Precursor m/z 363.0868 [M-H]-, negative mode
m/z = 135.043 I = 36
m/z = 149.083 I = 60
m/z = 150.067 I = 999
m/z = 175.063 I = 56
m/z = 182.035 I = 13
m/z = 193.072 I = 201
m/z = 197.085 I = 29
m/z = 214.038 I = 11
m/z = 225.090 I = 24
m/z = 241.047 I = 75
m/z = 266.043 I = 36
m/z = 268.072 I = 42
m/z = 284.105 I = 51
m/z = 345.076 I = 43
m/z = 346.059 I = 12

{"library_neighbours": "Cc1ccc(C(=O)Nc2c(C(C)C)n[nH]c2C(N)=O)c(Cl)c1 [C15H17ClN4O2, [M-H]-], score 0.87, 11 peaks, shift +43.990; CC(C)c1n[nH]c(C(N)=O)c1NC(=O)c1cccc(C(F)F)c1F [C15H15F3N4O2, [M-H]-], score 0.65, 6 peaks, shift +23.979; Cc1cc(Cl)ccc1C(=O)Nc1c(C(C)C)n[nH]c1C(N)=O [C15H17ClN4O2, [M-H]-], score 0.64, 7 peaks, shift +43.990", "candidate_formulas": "C16H17ClN4O4 (+0.7 ppm), C19H18F2O3S (-1.1 ppm), C14H21FN2O4S2 (+3.8 ppm), C13H23ClF2O5S (+4.9 ppm); 138 CHNOPSFCl formulas within 10 ppm", "formula": "C16H17ClN4O4", "neutral_losses": "H2O (water) to 345.076", "smiles": "COC(=O)c1ccc(Cl)c(C(=O)Nc2c(C(C)C)n[nH]c2C(N)=O)c1", "name": "methyl 3-{[5-carbamoyl-3-(propan-2-yl)-1H-pyrazol-4-yl]carbamoyl}-4-chlorobenzoate", "instrument": "Bruker timsTOF Pro 2", "collision_energy": "40 eV", "ccs": "197.3"}
